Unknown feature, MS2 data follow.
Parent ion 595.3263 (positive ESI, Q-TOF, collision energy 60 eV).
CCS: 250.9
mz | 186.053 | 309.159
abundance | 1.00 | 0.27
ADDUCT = [2M+Na]+
NEUTRAL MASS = 286.1681
PRECURSOR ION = C34H44N4NaO4+
FRAGMENTS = 186.053 C9H9NNaO2+
FORMULA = C17H22N2O2
RDBE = 8
GROUPS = amide; pyridine
SMILES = CCc1nc(O)c(C(=O)N2CC=CC23CCCC3)cc1C
